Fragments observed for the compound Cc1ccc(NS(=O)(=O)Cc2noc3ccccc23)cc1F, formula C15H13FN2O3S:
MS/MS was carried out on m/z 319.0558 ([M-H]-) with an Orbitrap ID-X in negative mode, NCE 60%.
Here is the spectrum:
118.0299[999]
124.0569[429]
123.0491[334]
152.0519[66]
90.0348[59]
41.9983[29]
93.0345[28]
109.0459[20]
